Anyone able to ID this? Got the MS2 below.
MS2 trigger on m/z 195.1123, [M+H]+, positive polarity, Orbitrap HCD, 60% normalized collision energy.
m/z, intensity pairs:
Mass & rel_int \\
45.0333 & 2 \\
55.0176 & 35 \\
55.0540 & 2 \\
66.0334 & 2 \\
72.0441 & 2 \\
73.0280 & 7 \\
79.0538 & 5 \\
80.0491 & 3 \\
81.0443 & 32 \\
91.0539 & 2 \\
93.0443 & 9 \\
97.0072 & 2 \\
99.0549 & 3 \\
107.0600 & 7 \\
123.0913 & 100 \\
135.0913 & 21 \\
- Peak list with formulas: 135.0913 C8H11N2+; 123.0913 C7H11N2+; 107.0600 C6H7N2+; 93.0443 C5H5N2+; 81.0443 C4H5N2+; 73.0280 C3H5O2+; 55.0176 C3H3O+
- Identify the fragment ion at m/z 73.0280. C3H5O2+
- Which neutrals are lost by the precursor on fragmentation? C2H4O2 (acetic acid) to 135.0913; C4H8O2 (C4H8O2) to 107.0600
- Identify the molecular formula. C10H14N2O2
- Candidate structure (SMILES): O=C(O)CCn1ncc2c1CCCC2
